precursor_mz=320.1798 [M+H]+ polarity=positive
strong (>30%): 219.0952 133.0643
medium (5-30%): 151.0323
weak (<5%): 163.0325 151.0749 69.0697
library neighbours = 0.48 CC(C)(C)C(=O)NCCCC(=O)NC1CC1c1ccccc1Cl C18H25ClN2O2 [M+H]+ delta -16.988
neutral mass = 319.1718
candidate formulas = C11H24F3N3O4 (+2.0 ppm), C17H25N3OS (+2.2 ppm), C22H22FN (-3.5 ppm); 10 CHNOPSFCl formulas within 5 ppm
formula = C17H25N3OS
fragments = 219.0952 C12H15N2S+, 163.0325 C8H7N2S+, 151.0323 C7H7N2S+
smiles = CCCCC(=O)NC(=S)Nc1ccccc1N1CCCCC1
instrument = Orbitrap ID-X
collision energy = NCE 30%
